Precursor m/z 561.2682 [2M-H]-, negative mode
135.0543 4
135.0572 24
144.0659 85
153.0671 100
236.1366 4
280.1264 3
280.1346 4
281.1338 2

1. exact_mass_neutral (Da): 281.1376
2. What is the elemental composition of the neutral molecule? C13H19N3O4
3. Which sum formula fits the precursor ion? C26H37N6O8-
4. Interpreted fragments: 144.0659 C6H10NO3-, 135.0572 C7H7N2O-
5. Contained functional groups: carboxylic acid, amide, morpholine, pyrazole
6. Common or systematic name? 2-{4-[2-(3,5-dimethyl-1H-pyrazol-4-yl)acetyl]morpholin-2-yl}acetic acid
7. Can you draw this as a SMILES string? Cc1n[nH]c(C)c1CC(=O)N1CCOC(CC(=O)O)C1
8. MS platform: Bruker timsTOF Pro 2
9. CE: 60 eV
10. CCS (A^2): 227.6
